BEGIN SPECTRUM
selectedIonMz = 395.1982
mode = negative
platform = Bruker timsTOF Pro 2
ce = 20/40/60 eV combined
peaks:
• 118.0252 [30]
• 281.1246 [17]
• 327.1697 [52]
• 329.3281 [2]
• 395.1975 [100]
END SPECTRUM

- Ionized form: [M-H]-
- Monoisotopic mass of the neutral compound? 396.2049
- Parent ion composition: C23H27N2O4-
- Fragmentation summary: 327.1697 C19H23N2O3-
- Peak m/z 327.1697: C19H23N2O3-
- Neutral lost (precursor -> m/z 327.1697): C4H4O
- Give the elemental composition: C23H28N2O4
- How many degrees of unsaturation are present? 11
- Substructures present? amide; benzene ring; furan
- SMILES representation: CCOC1CC(NC(=O)c2cccc(NC(=O)c3ccco3)c2)C12CCCCC2
